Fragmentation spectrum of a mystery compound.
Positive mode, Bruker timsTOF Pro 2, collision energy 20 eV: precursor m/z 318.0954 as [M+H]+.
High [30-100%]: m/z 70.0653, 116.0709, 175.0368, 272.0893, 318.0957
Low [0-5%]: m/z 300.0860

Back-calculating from [M+H]+, 318.0954 - 1.0073 yields a neutral mass of 317.0881 Da.
Formula: C14H14F3NO4, +2.0 ppm, RDBE 7 (one of 61 candidates at 10 ppm).
Key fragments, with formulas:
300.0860 C14H13F3NO3+, loss of water (H2O)
272.0893 C13H13F3NO2+, loss of formic acid (or H2O + CO) (CH2O2)
175.0368 C8H6F3O+, loss of C6H9NO3
116.0709 C5H10NO2+, loss of C9H5F3O2
70.0653 C4H8N+, loss of C10H7F3O4; pyrrolinium (proline/pyrrolidine immonium)
These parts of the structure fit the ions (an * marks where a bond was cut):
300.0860 *C(=O)C1CCCN1C(=O)Cc1cccc(OC(F)(F)F)c1
272.0893 *C1CCCN1C(=O)Cc1cccc(OC(F)(F)F)c1
175.0368 *Cc1cccc(OC(F)(F)F)c1
116.0709 *N1CCCC1C(=O)O
Match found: C14H14F3NO4 / c1c(CC(=O)N2CCCC2C(=O)O)cccc1OC(F)(F)F
